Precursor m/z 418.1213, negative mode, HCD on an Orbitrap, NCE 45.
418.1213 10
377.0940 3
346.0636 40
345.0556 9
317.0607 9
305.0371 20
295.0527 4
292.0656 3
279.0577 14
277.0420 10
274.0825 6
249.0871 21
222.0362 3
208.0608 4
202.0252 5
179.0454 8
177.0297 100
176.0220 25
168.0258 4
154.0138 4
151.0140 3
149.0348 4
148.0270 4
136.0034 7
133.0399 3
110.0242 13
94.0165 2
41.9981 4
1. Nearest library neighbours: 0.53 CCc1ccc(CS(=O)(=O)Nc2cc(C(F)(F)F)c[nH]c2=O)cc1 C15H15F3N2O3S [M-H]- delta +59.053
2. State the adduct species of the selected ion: [M-H]-
3. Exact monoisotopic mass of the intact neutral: 419.1293
4. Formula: C20H19F2N3O5
5. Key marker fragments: 41.9981 = cyanate
6. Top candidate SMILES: CC1CCOC2Cn3cc(C(=O)NCc4ccc(F)cc4F)c(=O)c(O)c3C(=O)N12
7. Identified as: Dolutegravir
